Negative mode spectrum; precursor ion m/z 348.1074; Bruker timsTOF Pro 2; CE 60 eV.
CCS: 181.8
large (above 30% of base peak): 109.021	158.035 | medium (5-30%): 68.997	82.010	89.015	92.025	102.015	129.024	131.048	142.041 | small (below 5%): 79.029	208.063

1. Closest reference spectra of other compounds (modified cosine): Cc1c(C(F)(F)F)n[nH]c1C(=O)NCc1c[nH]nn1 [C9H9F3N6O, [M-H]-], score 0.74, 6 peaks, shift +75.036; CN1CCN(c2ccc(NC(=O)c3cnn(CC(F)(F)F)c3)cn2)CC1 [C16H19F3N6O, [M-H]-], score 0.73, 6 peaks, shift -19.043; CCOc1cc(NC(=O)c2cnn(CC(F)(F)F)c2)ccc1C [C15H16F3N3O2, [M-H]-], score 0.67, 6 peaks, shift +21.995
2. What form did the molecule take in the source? [M-H]-
3. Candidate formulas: C16H14F3N5O (-1.1 ppm), C10H22ClF2N5O2S (-1.2 ppm), C11H23ClF2N3O3P (+3.8 ppm), C12H19N3O9 (+7.3 ppm), C12H20ClF4N3O2 (-9.6 ppm); 82 CHNOPSFCl formulas within 10 ppm
4. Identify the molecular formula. C16H14F3N5O
5. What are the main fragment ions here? 158.035 C8H4N3O-, 142.041 C8H4N3-, 109.021 C5H2FN2-, 92.025 C4H2N3-, 89.015 C5HN2-, 68.997 CF3-
6. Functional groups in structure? amide, benzene ring, imidazole, pyrazole, trifluoromethyl
7. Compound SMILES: O=C(Nc1nc2ccccc2n1C1CC1)c1ccn(CC(F)(F)F)n1
